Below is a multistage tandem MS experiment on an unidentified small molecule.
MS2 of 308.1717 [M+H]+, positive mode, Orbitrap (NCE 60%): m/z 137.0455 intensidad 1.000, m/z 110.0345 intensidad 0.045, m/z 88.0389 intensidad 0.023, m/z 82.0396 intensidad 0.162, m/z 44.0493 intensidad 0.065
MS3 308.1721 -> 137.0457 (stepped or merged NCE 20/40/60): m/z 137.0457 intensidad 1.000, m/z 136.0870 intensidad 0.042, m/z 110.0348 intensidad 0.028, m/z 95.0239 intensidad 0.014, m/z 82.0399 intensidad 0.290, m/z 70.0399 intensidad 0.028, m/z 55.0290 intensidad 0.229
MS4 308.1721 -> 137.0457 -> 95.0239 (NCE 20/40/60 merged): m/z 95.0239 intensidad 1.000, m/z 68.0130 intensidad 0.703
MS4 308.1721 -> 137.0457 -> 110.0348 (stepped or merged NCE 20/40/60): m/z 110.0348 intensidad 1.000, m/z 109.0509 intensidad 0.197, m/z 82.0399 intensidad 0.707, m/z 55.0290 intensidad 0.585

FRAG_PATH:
C14H22N5O3+ -(C9H17NO2)-> C5H5N4O+ -(CH2N2)-> C4H3N2O+
C14H22N5O3+ -(C9H17NO2)-> C5H5N4O+ -(CHN)-> C4H4N3O+
{"formula": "C14H21N5O3", "smiles": "CC(C)CC(C)OC(=O)NC(C)c1nnc2c(=O)[nH]ccn12"}
